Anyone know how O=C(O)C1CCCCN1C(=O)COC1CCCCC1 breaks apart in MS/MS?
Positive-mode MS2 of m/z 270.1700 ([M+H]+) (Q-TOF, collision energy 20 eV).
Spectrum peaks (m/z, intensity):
strong (>30%): 188.0920 [C8H14NO4+] 142.0865 [C7H12NO2+]
medium (5-30%): 170.0807 [C8H12NO3+] 83.0862 [C6H11+] 84.0811 [C5H10N+] 130.0864 [C6H12NO2+]
